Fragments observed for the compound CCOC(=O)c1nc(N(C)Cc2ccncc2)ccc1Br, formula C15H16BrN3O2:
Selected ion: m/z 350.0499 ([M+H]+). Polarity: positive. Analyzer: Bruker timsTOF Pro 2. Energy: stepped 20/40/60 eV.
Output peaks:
350.0501 100 C15H17BrN3O2+, 304.0081 72 C13H11BrN3O+, 276.0131 100 C12H11BrN3+, 234.9868 22, 197.0948 52, 196.0873 54 C12H10N3+, 183.9632 88 C6H5BrN2+, 182.0715 27, 169.0761 15, 156.9523 22 C5H4BrN+, 155.0609 49, 105.0450 23 C6H5N2+, 93.0573 21 C6H7N+, 92.0500 17 C6H6N+, 78.0343 16 C5H4N+
